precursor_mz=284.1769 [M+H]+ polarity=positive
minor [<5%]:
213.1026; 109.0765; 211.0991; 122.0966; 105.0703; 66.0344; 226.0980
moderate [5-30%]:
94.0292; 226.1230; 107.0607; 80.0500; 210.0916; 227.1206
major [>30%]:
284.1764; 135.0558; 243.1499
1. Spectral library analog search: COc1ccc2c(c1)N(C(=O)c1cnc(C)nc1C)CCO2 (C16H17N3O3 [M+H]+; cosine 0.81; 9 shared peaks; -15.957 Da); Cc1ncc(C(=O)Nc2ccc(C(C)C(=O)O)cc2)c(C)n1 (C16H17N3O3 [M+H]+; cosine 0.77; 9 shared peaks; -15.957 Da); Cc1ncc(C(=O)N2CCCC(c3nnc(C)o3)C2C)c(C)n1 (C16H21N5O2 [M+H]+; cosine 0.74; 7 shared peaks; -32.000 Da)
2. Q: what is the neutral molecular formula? C17H21N3O
3. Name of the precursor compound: N-(3,4-diethylphenyl)-2,4-dimethylpyrimidine-5-carboxamide
4. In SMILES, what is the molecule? CCc1ccc(NC(=O)c2cnc(C)nc2C)cc1CC
5. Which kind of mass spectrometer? Bruker timsTOF Pro 2
6. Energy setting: 20/40/60 eV combined
